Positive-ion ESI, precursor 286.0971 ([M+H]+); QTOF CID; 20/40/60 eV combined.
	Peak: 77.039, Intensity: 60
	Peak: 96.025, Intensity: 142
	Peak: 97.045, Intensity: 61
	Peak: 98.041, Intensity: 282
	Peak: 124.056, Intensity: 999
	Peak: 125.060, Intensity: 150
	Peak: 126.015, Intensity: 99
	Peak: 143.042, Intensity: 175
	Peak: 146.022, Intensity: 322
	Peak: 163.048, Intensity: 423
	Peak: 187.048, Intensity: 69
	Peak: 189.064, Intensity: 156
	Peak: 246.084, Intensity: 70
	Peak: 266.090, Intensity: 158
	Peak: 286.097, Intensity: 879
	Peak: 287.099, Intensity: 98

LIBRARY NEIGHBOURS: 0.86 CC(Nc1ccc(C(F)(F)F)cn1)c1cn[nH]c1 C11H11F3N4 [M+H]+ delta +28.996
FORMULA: C13H11F4N3
RDBE: 8
GROUPS: pyridine; trifluoromethyl; aryl fluoride
SMILES: CC(Nc1ccc(C(F)(F)F)cn1)c1cncc(F)c1
